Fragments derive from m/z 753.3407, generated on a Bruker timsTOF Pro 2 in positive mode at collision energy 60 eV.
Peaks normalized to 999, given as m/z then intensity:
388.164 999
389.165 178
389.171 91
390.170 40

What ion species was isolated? [2M+Na]+. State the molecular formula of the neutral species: C21H23N3O3. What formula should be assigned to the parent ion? C42H46N6NaO6+.
